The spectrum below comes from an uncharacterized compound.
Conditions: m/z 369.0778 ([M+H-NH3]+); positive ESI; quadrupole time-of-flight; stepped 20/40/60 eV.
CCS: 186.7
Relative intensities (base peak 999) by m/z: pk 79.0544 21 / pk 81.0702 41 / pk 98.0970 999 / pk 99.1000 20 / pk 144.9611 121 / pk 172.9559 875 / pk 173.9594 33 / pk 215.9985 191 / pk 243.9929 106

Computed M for [M+H-NH3]+: 369.0778 + 16.0193 = 385.0971
Formula: C17H21Cl2N3O3, +2.8 ppm, RDBE 8 (one of 147 candidates at 10 ppm).
Fragments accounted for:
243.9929 C10H8Cl2NO2+, loss of C7H11NO
215.9985 C9H8Cl2NO+, loss of C8H11NO2
172.9559 C7H3Cl2O+, loss of C10H16N2O2
144.9611 C6H3Cl2+, loss of C11H16N2O3
98.0970 C6H12N+, loss of C11H7Cl2NO3
81.0702 C6H9+, loss of C11H10Cl2N2O3
Matched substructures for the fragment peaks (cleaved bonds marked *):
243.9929 *C(=O)C(C)NC(=O)c1cccc(Cl)c1Cl
215.9985 *C(C)NC(=O)c1cccc(Cl)c1Cl
172.9559 *C(=O)c1cccc(Cl)c1Cl
144.9611 *c1cccc(Cl)c1Cl
The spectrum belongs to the C17H21Cl2N3O3 compound CC(NC(=O)c1cccc(Cl)c1Cl)C(=O)NC1(C(N)=O)CCCCC1.
